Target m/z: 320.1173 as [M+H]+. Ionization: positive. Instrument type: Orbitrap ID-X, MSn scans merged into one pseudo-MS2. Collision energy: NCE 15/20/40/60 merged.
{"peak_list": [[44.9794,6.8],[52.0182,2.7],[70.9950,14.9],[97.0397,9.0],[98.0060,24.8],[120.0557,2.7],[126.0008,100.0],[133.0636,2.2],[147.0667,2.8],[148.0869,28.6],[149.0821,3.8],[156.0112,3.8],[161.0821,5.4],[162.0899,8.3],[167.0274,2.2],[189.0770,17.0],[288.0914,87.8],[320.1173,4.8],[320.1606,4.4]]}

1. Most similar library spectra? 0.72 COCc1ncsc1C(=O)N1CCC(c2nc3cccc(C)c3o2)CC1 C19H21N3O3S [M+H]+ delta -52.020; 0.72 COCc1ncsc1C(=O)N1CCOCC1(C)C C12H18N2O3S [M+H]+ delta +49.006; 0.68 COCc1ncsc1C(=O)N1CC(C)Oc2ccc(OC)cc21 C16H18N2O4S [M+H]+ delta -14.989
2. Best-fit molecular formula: C14H17N5O2S
3. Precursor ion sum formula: C14H18N5O2S+
4. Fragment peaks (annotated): 288.0914 C13H14N5OS+, 189.0770 C9H9N4O+, 162.0899 C8H10N4+, 161.0821 C8H9N4+, 149.0821 C7H9N4+, 148.0869 C8H10N3+, 126.0008 C5H4NOS+, 98.0060 C4H4NS+
5. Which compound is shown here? 2-{4-[4-(methoxymethyl)-1,3-thiazole-5-carbonyl]piperazin-1-yl}pyrazine
6. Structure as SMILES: COCc1ncsc1C(=O)N1CCN(c2cnccn2)CC1
